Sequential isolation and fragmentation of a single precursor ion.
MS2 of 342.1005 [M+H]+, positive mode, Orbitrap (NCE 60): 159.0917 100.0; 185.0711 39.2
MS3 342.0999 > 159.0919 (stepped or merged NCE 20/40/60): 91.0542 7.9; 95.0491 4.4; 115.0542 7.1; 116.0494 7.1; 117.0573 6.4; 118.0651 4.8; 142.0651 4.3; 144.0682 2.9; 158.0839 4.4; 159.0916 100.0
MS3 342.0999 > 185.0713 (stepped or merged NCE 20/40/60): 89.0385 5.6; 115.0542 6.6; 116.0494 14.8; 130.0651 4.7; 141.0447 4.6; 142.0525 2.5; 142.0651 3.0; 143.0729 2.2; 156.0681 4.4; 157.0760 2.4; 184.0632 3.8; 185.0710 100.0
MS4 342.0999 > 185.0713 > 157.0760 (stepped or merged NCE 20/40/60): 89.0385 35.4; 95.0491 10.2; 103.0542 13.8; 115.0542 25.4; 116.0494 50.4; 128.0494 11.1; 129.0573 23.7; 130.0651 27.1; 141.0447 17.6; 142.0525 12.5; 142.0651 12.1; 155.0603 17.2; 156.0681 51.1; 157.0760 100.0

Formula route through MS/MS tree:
C18H17ClN3O2+ -(C8H6ClNO2)-> C10H11N2+
C18H17ClN3O2+ -(C7H8ClNO)-> C11H9N2O+ -(CO)-> C10H9N2+
FORMULA: C18H16ClN3O2
CLASS: Organoheterocyclic compounds / Quinolines and derivatives
SMILES: COc1ccc(Cl)cc1NC(=O)Nc1cc(C)nc2ccccc12
